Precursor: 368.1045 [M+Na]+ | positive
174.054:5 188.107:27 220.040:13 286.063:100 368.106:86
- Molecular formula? C17H19N3O3S
- Formula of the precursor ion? C17H19N3NaO3S+
- RDB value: 10
- Proposed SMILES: COc1ccc(-c2noc(C3CSCN3C(=O)C3CCC3)n2)cc1
- Name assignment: 5-(3-cyclobutanecarbonyl-1,3-thiazolidin-4-yl)-3-(4-methoxyphenyl)-1,2,4-oxadiazole
- Instrument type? Bruker timsTOF Pro 2
- Collision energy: stepped 20/40/60 eV
- CCS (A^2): 190.8
